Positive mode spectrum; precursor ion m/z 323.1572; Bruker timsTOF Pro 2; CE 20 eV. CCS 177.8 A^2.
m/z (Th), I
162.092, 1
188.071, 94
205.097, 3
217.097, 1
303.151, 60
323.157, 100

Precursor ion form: [M+H]+
Empirical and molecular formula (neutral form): C17H20F2N2O2
Annotate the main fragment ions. 303.151 C17H20FN2O2+; 188.071 C11H10NO2+
Canonical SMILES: C1(=O)CCc2cc(C(=O)NCC3CCCC3(F)F)ccc2N1C
